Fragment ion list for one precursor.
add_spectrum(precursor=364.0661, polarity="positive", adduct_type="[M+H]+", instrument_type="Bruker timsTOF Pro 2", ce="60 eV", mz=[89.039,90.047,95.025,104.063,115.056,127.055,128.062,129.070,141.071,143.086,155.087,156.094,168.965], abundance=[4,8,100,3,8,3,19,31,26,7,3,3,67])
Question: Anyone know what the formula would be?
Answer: C16H18BrN3O2
Question: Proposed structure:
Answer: O=C(NCC1(c2cccc(Br)c2)CCOCC1)c1cc[nH]n1
